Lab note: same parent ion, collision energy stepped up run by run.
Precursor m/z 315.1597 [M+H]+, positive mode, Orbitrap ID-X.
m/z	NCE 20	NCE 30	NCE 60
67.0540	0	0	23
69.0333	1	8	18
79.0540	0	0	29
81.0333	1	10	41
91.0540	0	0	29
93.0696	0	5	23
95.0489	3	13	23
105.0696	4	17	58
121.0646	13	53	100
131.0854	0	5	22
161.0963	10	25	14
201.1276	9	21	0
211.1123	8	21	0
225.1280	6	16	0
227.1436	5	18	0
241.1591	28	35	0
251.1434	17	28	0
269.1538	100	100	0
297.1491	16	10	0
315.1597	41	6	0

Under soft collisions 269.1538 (C18H21O2+) leads; under hard collisions 121.0646 (C8H9O+) leads.
1. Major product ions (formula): 297.1491 C19H21O3+, 269.1538 C18H21O2+, 251.1434 C18H19O+, 241.1591 C17H21O+, 227.1436 C16H19O+, 225.1280 C16H17O+, 211.1123 C15H15O+, 201.1276 C14H17O+
2. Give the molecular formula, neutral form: C19H22O4
3. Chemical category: Lipids and lipid-like molecules > Prenol lipids > Diterpenoids
4. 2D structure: CC1=CC(=O)CC2C1CCC(C)C21COC(c2ccoc2)C1=O
5. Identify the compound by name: cis-Dehydrocrotonin
